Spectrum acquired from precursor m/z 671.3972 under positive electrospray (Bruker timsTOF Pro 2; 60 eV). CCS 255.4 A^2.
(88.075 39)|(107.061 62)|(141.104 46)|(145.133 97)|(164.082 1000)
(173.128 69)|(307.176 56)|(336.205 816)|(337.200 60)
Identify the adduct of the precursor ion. [2M+H]+. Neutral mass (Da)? 335.1957. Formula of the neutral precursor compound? C16H25N5O3. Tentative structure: COCCN1CCCN(C(=O)c2cn[nH]c2C2CCNC2)CC1=O. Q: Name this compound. 1-(2-methoxyethyl)-4-[5-(pyrrolidin-3-yl)-1H-pyrazole-4-carbonyl]-1,4-diazepan-2-one.
